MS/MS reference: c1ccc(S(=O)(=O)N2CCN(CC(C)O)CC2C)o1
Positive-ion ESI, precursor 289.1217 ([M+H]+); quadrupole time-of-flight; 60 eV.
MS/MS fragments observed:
High (30-100%): 113.1081 / 98.0847 / 84.0811
Mid (5-30%): 125.1079 / 102.0918 / 97.0767 / 83.0604 / 83.0131 / 72.0812 / 70.0659
Low (0-5%): 130.9798 / 111.0920 / 85.0765 / 82.0657
